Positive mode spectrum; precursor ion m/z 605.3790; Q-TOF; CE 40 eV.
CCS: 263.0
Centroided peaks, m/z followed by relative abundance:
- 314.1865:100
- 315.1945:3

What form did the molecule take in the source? [2M+Na]+
What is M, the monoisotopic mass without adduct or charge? 291.1947
Elemental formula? C16H25N3O2
Write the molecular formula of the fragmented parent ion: C32H50N6NaO4+
